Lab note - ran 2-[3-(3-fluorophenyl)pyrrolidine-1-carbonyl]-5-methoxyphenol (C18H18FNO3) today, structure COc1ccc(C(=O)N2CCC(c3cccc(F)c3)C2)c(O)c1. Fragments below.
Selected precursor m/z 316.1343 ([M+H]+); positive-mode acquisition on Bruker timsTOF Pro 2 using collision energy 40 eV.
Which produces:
151.0395; 100 = C8H7O3+
149.0766; 21 = C10H10F+
109.0451; 15 = C7H6F+
95.0495; 5 = C6H7O+
166.1033; 4 = C10H13FN+
129.0704; 3 = C10H9+
134.0530; 3 = C9H7F+
147.0611; 2 = C10H8F+
